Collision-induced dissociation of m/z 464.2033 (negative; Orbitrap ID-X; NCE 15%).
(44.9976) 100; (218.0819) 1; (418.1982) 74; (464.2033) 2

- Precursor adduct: [M+HCOO]-
- Chemical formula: C21H29N3O6
- Annotated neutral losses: CH2O2 (formic acid from the adduct) to 418.1982
- RDB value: 9
- Structural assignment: CCOC(=O)C1CCN(C(=O)NC2CC(=O)N(c3ccc(OC)c(OC)c3)C2)CC1
